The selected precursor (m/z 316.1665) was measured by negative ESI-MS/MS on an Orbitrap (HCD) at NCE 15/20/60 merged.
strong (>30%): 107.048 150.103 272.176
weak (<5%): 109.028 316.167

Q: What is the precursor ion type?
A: [M-H]-
Q: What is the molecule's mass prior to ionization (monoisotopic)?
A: 317.1739
Q: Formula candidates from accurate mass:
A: C17H23N3O3 (-0.5 ppm), C10H23N9OS (-2.7 ppm), C12H26F3N3OS (-3.4 ppm); 13 CHNOPSFCl formulas within 5 ppm
Q: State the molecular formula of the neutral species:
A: C17H23N3O3
Q: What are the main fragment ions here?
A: 272.176 C16H22N3O-, 150.103 C8H12N3-, 107.048 C5H5N3-
Q: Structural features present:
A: carboxylic acid; amide; pyrimidine
Q: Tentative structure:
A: CC(C)Cc1ncc(NC(=O)C2(C(=O)O)CC3(CCC3)C2)cn1
